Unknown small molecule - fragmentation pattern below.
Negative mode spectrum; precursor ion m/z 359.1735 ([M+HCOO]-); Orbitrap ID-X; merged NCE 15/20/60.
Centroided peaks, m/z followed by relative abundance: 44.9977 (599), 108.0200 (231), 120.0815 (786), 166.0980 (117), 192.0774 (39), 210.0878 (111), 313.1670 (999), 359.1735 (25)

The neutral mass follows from [M+HCOO]- as 359.1735 - 44.9982 = 314.1753 Da.
13 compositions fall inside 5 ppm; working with C17H22N4O2 (+3.3 ppm; RDBE 9).
Here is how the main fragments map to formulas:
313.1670 C17H21N4O2-, loss of formic acid from the adduct (CH2O2)
192.0774 C9H10N3O2-, loss of C9H13NO2
166.0980 C8H12N3O-, loss of C10H11NO3
120.0815 C8H10N-, loss of C10H13N3O4
108.0200 C4H2N3O-, loss of C14H21NO3
Structure: Cc1ccc(NC(=O)Nc2cnn(C3CCOCC3)c2)cc1C (C17H22N4O2).
